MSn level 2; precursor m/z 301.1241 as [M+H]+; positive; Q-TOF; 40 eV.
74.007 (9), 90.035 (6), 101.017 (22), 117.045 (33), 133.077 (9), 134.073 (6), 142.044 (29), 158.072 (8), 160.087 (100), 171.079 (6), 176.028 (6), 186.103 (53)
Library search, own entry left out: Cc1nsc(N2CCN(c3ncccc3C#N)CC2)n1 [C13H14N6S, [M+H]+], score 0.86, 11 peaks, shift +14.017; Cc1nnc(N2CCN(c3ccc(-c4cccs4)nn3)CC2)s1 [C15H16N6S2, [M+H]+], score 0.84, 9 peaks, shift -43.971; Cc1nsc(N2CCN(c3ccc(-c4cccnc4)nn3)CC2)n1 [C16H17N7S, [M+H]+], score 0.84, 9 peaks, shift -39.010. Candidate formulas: C13H21ClN4S (-2.4 ppm), C14H16N6S (+3.7 ppm), C8H18F2N6O2S (-3.9 ppm), C10H21FN2O5S (+4.3 ppm), C11H20N6S2 (-7.5 ppm); 41 CHNOPSFCl formulas within 10 ppm. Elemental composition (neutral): C14H16N6S. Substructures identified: nitrile, pyridine, piperazine. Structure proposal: Cc1cc(C#N)cc(N2CCN(c3nc(C)ns3)CC2)n1.
